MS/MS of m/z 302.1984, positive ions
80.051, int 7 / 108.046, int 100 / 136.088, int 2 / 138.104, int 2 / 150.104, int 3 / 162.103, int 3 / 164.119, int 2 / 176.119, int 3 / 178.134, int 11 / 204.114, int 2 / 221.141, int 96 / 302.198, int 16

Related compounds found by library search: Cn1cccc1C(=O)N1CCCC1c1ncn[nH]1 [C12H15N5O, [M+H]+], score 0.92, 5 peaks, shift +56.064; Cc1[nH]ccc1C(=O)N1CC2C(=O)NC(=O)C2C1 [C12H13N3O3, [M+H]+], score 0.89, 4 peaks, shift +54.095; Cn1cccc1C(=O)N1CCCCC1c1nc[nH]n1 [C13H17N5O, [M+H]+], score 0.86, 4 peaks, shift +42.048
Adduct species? [M+H]+
What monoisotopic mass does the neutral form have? 301.1903
Formula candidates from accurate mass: C13H24FN5O2 (-0.9 ppm), C14H28N3O2P (-2.6 ppm), C16H23N5O (+2.9 ppm), C16H31NS2 (+4.4 ppm), C10H25F2N5O3 (-4.7 ppm); 10 CHNOPSFCl formulas within 10 ppm
Which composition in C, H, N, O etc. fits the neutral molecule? C16H23N5O
Can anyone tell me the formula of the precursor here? C16H24N5O+
Which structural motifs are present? amide; piperidine
Report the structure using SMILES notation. C1(c2n[nH]c(C(C)C)n2)CCCCN1C(=O)c1cccn1C
Which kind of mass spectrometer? Bruker timsTOF Pro 2
CE: stepped 20/40/60 eV
CCS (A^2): 172.0
